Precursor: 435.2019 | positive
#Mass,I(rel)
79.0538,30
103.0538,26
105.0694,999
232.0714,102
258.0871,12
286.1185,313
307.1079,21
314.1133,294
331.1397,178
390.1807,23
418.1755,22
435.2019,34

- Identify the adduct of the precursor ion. [M+H]+
- Which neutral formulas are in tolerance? C15H36FN4O3PS2 (-1.0 ppm), C18H35N4O2PS2 (+1.7 ppm), C24H26N4O4 (-1.8 ppm), C17H32ClN6O3P (-3.6 ppm); 80 CHNOPSFCl formulas within 5 ppm
- What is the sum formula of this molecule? C24H26N4O4
- Best-matching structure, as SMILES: COC(=O)c1ccc2c(=O)n(CCc3ccccc3)c(N3CCC(C(N)=O)CC3)nc2c1
- Any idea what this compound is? METHYL 2-(4-CARBAMOYLPIPERIDIN-1-YL)-4-OXO-3-(2-PHENYLETHYL)-3,4-DIHYDROQUINAZOLINE-7-CARBOXYLATE
- MS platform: Orbitrap ID-X
- Energy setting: NCE 45
